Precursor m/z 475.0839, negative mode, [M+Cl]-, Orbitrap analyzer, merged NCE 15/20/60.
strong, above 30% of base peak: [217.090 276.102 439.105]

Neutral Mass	440.1139
Candidate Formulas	C23H21ClN2O5 (+1.4 ppm), C15H22ClF5N2O5 (+1.7 ppm), C11H21ClF4N8O2S (+2.8 ppm); 150 CHNOPSFCl formulas within 5 ppm
Formula	C23H21ClN2O5
Fragments	439.105 C23H20ClN2O5-, 217.090 C16H11N-
Rdbe	14
Class	Harmala alkaloids
Name	RSL3
Smiles	COC(=O)c1ccc(C2c3[nH]c4ccccc4c3CC(C(=O)OC)N2C(=O)CCl)cc1
